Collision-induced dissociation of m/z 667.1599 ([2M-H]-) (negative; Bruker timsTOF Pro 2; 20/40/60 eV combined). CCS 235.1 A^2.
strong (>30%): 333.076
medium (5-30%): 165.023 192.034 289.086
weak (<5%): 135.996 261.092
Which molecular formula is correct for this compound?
C15H15ClN4O3
Notes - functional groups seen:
carboxylic acid, amide, benzene ring, pyrrolidine, aryl chloride
Deduced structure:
Cc1nn(-c2cccc(Cl)c2)nc1C(=O)N1CCCC1C(=O)O
